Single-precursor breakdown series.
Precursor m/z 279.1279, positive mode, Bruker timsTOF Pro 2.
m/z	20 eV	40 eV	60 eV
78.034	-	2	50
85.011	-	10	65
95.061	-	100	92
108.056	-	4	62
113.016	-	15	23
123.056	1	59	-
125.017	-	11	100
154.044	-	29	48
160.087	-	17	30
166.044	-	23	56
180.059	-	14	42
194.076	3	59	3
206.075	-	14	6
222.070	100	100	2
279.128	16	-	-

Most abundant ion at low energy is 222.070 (C10H12N3OS+); at high energy it is 125.017 (C5H5N2S+).
adduct	[M+H]+
fragments	222.070 C10H12N3OS+; 206.075 C10H12N3S+; 194.076 C9H12N3S+; 180.059 C8H10N3S+; 166.044 C7H8N3S+; 154.044 C6H8N3S+; 125.017 C5H5N2S+; 108.056 C5H6N3+
formula	C13H18N4OS
smiles	C=CCNC(=O)CSc1nnc(C2CC2)n1C1CC1
